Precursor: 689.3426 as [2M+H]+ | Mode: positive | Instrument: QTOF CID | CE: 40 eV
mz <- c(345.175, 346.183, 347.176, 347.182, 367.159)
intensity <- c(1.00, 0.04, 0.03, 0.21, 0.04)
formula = C18H24N4OS
fragments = 345.175 C18H25N4OS+
rdbe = 9
